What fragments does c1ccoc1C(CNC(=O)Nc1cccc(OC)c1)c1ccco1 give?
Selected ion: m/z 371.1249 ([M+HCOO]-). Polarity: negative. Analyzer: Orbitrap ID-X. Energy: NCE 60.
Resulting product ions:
small peaks, 0-5% | 107.037
mid-size peaks, 5-30% | 41.998 [CNO-]; 122.060
big peaks, 30-100% | 44.998
